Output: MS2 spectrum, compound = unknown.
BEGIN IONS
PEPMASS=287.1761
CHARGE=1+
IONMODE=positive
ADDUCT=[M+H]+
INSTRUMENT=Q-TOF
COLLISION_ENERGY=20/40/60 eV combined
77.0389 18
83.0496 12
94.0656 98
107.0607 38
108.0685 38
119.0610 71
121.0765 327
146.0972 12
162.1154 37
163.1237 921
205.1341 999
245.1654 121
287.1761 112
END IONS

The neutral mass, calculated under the [M+H]+ assumption, is 287.1761 - 1.0073 = 286.1688 Da.
There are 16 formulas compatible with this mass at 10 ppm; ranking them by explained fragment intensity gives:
C17H22N2O2 +2.4 ppm, 100%
C10H19FN8O +7.8 ppm, 100%
C8H24FN6O2P +2.0 ppm, 82%
C12H23ClN6 +5.4 ppm, 59%
Rather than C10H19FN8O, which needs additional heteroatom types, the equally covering C17H22N2O2 is selected (+2.4 ppm, RDBE 8).
Product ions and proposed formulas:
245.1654 C15H21N2O+, loss of ketene (C2H2O)
205.1341 C12H17N2O+, loss of C5H6O
163.1237 C10H15N2+, loss of C7H8O2
162.1154 C10H14N2+, loss of C7H9O2
121.0765 C7H9N2+, loss of C10H14O2
119.0610 C7H7N2+, loss of C10H16O2
108.0685 C6H8N2+, loss of C11H15O2
107.0607 C6H7N2+, loss of C11H16O2
94.0656 C6H8N+, loss of C11H15NO2
We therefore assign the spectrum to CC(=O)N1CC(C)CN(C(=O)C2CCC2)c2ccccc21, a compound of formula C17H22N2O2.
